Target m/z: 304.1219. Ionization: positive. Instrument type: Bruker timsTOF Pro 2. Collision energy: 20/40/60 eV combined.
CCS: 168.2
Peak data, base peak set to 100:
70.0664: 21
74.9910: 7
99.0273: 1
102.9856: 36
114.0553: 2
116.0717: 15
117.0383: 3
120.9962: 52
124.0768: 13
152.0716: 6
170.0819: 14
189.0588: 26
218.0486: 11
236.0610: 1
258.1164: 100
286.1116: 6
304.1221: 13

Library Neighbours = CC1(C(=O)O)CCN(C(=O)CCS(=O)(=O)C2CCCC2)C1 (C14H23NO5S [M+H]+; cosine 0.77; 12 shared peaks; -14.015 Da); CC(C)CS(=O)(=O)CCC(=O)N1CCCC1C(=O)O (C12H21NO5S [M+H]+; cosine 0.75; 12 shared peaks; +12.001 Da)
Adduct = [M+H]+
Candidate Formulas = C13H21NO5S (+1.9 ppm), C14H17N5OS (-2.5 ppm), C14H22FNOS2 (+6.4 ppm), C11H15F6N3 (-7.9 ppm), C9H14F5N5O (+9.1 ppm); 36 CHNOPSFCl formulas within 10 ppm
Formula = C13H21NO5S
Fragments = 258.1164 C12H20NO3S+; 120.9962 C3H5O3S+; 102.9856 C3H3O2S+
Diagnostic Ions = 70.0664 = pyrrolinium (proline/pyrrolidine immonium)
Rdbe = 4
Smiles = O=C(O)C1CCCN1C(=O)CCS(=O)(=O)C1CCCC1
